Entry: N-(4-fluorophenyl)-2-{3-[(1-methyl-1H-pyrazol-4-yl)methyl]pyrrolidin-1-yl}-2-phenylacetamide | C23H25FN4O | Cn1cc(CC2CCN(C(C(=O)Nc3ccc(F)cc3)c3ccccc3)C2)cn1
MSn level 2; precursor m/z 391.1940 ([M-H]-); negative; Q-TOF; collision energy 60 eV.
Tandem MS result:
mz,intensity,formula
80.0515,58,
108.0253,49,C6H3FN-
110.0410,999,C6H5FN-
117.0339,48,C8H5O-
121.0774,74,C7H9N2-
190.0841,65,
226.0672,709,C14H9FNO-
298.1225,61,
